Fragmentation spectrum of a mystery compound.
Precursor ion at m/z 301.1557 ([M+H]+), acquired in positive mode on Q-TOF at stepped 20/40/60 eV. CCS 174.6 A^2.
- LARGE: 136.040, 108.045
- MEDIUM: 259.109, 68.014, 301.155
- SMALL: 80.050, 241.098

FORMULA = C17H20N2O3
GROUPS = amide, phenol, benzene ring
SMILES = c1(NC(=O)c2conc2C2CC2)cc(C(C)C)c(O)cc1C
